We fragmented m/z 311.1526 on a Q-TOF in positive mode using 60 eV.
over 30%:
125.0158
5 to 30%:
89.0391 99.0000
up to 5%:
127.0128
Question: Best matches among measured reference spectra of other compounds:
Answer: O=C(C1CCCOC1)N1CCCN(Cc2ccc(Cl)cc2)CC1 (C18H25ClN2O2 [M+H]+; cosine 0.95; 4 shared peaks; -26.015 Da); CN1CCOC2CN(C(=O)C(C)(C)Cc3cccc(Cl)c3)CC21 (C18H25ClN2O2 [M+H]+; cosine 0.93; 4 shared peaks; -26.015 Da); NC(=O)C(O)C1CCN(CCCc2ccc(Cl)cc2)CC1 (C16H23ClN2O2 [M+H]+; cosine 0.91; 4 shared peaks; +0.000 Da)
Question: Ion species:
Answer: [M+H]+
Question: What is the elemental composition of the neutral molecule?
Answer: C16H23ClN2O2
Question: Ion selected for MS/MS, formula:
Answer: C16H24ClN2O2+
Question: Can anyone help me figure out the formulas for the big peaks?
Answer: 125.0158 C7H6Cl+, 89.0391 C7H5+
Question: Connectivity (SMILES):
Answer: CCN(Cc1cccc(Cl)c1)C(=O)NCC1(CC)COC1
Question: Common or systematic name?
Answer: 1-[(3-chlorophenyl)methyl]-1-ethyl-3-[(3-ethyloxetan-3-yl)methyl]urea
